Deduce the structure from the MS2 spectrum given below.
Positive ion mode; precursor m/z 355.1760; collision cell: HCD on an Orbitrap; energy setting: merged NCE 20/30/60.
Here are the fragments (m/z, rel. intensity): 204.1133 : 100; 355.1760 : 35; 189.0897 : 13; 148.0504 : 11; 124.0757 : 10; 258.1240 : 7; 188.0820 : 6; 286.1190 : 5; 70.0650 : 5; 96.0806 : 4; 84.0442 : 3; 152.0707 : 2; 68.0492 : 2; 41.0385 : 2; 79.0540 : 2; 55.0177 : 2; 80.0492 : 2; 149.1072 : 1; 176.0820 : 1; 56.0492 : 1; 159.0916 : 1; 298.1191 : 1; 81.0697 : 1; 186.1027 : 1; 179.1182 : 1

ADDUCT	[M+H]+
FORMULA	C19H22N4O3
SMILES	CC1CCCc2cc(-c3noc(C4CC(=O)N(C5CC5)C4)n3)c(=O)[nH]c21
